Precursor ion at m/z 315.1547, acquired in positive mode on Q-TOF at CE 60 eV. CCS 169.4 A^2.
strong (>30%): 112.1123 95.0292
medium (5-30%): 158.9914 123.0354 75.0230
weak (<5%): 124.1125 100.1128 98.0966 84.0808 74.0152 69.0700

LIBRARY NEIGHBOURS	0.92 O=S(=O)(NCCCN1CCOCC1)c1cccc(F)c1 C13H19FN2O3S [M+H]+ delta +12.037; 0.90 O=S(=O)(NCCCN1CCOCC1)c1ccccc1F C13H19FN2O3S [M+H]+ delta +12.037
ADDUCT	[M+H]+
NEUTRAL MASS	314.1464
FORMULA	C15H23FN2O2S
PRECURSOR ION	C15H24FN2O2S+
SMILES	C1CC(C)CN(CCCNS(=O)(=O)c2ccc(F)cc2)C1
NAME	4-fluoro-N-[3-(3-methylpiperidin-1-yl)propyl]benzene-1-sulfonamide
